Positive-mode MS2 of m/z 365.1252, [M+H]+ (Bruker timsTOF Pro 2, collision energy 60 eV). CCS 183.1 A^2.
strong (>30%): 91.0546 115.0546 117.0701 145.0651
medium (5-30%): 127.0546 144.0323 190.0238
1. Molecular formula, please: C19H16N4O4
2. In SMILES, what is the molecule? CC(c1cc2ccccc2o1)N(C)C(=O)c1n[nH]c2ccc([N+](=O)[O-])cc12
